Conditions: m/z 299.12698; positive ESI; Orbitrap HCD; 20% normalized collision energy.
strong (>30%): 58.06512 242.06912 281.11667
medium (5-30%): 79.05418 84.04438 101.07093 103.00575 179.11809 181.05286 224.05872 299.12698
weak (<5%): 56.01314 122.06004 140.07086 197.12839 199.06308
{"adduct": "[M+H]+", "formula": "C13H19ClN4O2", "smiles": "O=C(NC1CC(Cn2cc(Cl)cn2)CC1O)N1CCC1"}
